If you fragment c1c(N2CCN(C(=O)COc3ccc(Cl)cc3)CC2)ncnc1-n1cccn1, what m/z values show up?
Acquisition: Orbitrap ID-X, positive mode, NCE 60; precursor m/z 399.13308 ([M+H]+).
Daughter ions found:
174.07719 999
188.09274 548
186.07709 441
162.07709 251
229.11932 143
141.00983 109
68.04906 96
113.01493 82
160.07391 67
214.10852 61
159.06628 58
119.04752 57
